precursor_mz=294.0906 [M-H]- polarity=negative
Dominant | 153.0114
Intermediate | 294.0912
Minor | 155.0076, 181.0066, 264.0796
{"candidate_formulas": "C15H18ClNO3 (+1.2 ppm), C9H19ClN5O2P (+4.7 ppm), C8H15ClFN7O2 (+6.4 ppm); 34 CHNOPSFCl formulas within 10 ppm", "formula": "C15H18ClNO3", "fragments": "153.0114 C8H6ClO-", "rdbe": "7", "smiles": "CCC1(CNC(=O)C2COc3ccc(Cl)cc32)COC1", "instrument": "Bruker timsTOF Pro 2", "collision_energy": "20 eV", "ccs": "168.7"}
